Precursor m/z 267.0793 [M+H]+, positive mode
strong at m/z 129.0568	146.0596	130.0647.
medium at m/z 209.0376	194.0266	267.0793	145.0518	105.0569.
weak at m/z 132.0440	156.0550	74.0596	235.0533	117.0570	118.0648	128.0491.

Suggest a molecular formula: C12H14N2O3S. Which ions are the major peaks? 209.0376 C9H9N2O2S+; 194.0266 C9H8NO2S+; 130.0647 C9H8N+; 129.0568 C9H7N+. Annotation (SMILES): COCCNS(=O)(=O)c1cccc2cnccc12. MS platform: Orbitrap ID-X. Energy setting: 45% (normalized).
